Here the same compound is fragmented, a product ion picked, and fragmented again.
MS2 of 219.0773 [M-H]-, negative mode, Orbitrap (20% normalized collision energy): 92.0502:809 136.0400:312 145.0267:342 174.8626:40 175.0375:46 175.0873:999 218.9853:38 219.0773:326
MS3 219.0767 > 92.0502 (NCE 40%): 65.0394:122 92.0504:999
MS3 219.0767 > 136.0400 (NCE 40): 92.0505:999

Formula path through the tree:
C11H11N2O3- -(C5H5NO3)-> C6H6N-
C11H11N2O3- -(C4H5NO)-> C7H6NO2-
Q: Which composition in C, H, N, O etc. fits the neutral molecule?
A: C11H12N2O3
Q: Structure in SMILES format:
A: O=C(Nc1ccc(C(=O)O)cc1)NC1CC1
